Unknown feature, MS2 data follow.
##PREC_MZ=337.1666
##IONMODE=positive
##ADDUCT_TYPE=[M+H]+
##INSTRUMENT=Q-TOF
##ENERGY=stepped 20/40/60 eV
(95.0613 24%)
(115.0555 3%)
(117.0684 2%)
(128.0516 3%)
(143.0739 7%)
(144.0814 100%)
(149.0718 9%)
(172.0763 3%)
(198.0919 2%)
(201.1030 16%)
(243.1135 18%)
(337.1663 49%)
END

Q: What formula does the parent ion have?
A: C19H21N4O2+
Q: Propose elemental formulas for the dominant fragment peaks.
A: 243.1135 C14H15N2O2+; 144.0814 C10H10N+; 95.0613 C5H7N2+
Q: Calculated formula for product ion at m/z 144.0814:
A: C10H10N+
Q: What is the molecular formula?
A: C19H20N4O2
Q: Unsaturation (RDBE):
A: 12
Q: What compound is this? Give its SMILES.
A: Cc1cn(CC(=O)NCCC(=O)Nc2cccnc2)c2ccccc12
